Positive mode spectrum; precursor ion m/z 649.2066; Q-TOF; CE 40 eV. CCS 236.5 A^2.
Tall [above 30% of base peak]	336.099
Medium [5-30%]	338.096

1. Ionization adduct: [2M+Na]+
2. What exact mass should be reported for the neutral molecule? 313.1096
3. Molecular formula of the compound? C13H19N3O4S
